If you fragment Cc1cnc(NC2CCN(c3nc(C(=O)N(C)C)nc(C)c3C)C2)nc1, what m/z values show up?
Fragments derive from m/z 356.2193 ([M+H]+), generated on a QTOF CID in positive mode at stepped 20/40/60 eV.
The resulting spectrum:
134.072(22%),162.104(16%),174.104(9%),247.156(12%),255.137(5%)
283.168(5%),356.220(100%)
Collision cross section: 186.3
